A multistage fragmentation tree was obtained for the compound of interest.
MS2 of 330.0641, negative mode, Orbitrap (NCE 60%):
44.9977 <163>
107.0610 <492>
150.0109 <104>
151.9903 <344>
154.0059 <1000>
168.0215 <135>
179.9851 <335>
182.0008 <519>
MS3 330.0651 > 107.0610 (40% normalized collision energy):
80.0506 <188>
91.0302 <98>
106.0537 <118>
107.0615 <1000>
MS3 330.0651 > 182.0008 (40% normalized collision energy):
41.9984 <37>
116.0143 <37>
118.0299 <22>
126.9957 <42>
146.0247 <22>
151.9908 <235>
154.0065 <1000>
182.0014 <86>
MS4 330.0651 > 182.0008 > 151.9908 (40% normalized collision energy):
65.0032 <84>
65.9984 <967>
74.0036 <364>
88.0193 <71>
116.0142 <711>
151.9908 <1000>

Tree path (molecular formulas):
C16H13ClN3O3- -(C10H6ClNO3)-> C6H7N2-
C16H13ClN3O3- -(C8H8N2O)-> C8H5ClNO2- -(CH2O)-> C7H3ClNO-
Q: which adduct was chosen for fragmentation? [M-H]-. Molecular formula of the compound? C16H14ClN3O3. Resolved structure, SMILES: Cc1ccncc1NC(=O)CN1C(=O)COc2ccc(Cl)cc21.
